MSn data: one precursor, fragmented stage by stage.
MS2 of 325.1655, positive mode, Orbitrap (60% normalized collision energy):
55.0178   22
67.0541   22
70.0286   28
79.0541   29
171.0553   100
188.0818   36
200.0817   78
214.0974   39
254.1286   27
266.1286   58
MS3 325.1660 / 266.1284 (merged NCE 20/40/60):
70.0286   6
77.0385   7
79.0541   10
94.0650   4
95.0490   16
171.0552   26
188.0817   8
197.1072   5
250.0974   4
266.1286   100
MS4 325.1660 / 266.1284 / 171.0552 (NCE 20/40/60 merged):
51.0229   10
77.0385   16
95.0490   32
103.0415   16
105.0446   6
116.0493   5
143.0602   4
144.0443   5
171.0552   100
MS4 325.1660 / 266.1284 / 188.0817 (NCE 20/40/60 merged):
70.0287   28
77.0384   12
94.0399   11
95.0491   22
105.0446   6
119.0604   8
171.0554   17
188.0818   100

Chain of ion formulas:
C18H21N4O2+, minus C2H5NO gives C16H16N3O+, minus C6H9N gives C10H7N2O+
C18H21N4O2+, minus C2H5NO gives C16H16N3O+, minus C6H6 gives C10H10N3O+
Fragmented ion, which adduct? [M+H]+. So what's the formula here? C18H20N4O2. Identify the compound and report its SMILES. O=C1CC2(CCCN(c3nccc(Oc4ccccc4)n3)C2)CN1.
